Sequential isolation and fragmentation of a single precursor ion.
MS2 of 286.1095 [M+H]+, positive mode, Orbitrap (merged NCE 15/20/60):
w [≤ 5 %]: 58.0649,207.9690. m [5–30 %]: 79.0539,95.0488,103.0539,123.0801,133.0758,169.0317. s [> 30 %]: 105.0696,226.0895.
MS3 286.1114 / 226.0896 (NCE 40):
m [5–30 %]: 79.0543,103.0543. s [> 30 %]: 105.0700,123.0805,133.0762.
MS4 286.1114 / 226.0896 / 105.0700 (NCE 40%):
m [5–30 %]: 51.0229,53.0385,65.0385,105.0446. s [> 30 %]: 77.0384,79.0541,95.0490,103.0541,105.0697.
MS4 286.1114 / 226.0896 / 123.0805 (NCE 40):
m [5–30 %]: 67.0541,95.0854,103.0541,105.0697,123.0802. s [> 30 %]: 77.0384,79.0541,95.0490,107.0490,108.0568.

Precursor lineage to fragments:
C13H20NO4S+, minus C2H4O2 gives C11H16NO2S+, minus C3H7NO2S gives C8H9+
formula: C13H19NO4S
smiles: CCN(CCC(=O)O)S(=O)(=O)c1ccc(C)c(C)c1
